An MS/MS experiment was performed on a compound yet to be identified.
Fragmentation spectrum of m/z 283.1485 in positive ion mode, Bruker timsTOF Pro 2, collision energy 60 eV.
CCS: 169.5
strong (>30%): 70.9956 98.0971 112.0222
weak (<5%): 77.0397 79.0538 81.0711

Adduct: [M+H]+
Formula: C14H22N2O2S
Smiles: CCOCC1CCN(C(=O)Cc2csc(C)n2)CC1
